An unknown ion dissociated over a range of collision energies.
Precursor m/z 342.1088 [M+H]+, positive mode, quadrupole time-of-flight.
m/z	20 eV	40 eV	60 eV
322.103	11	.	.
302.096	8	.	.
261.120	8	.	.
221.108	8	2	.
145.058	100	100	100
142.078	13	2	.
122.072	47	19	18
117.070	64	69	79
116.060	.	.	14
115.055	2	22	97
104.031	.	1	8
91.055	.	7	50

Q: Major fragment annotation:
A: 322.103 C15H17FN3O2S+, 145.058 C6H7F2N2+, 142.078 C6H9FN3+
Q: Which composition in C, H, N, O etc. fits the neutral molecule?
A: C15H17F2N3O2S
Q: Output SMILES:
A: Cn1cc(C(F)F)c(CNS(=O)(=O)C2Cc3ccccc3C2)n1
